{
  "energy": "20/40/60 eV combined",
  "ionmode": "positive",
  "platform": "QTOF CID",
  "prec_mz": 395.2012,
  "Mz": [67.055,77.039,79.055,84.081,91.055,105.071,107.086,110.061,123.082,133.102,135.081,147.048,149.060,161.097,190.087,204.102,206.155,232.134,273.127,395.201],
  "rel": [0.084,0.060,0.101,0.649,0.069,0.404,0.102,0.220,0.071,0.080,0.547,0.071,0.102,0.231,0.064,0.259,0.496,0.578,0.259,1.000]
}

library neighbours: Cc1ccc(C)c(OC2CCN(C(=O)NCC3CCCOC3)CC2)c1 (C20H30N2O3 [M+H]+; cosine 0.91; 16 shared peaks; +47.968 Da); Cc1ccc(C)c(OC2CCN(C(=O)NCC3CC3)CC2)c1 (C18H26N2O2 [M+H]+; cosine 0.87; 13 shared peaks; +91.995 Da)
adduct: [M+H]+
candidate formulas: C17H29ClF2N4O2 (-2.0 ppm), C12H26F4N6O4 (-3.2 ppm), C20H30N2O4S (+3.3 ppm), C19H36Cl2N2S (-9.4 ppm); 87 CHNOPSFCl formulas within 10 ppm
formula: C20H30N2O4S
fragments: 232.134 C14H18NO2+; 206.155 C13H20NO+; 135.081 C9H11O+; 105.071 C8H9+; 84.081 C5H10N+
smiles: Cc1ccc(OC2CCN(C(=O)NCC3(CS(C)(=O)=O)CC3)CC2)cc1C
